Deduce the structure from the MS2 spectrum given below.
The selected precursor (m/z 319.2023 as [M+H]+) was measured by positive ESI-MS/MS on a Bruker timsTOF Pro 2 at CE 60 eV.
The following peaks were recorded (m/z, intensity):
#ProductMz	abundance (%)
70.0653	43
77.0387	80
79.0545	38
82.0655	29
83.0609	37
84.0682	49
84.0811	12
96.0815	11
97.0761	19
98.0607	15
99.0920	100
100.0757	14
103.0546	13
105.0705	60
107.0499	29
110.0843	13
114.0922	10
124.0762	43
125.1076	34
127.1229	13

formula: C18H26N2O3
smiles: O=C(C1CCC1)N1CCN(CC(O)COc2ccccc2)CC1
